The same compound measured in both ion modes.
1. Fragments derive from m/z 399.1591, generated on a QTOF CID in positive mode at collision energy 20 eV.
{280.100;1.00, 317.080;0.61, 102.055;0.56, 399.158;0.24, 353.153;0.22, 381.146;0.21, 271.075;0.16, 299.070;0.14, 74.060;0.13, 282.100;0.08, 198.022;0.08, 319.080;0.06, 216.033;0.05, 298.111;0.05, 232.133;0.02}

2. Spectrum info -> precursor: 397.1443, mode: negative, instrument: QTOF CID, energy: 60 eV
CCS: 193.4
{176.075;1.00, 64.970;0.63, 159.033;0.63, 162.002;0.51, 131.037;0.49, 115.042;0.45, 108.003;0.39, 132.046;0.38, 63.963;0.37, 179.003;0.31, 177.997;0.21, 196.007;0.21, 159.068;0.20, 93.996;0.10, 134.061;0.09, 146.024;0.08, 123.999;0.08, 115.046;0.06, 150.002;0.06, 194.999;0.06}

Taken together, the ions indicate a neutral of 398.1518 from 399.1591 as [M+H]+, 398.1516 from 397.1443 as [M-H]-.
MolecularFormula: C18H26N2O6S. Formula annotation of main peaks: from the [M-H]- precursor, 176.075 C7H14NO2S-; 162.002 C8H4NOS-; 132.046 C8H6NO-; 131.037 C8H5NO-; 64.970 HO2S-. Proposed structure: CC(O)C(NC(=O)c1cccc(S(=O)(=O)N(C)C2CCCCC2)c1)C(=O)O.
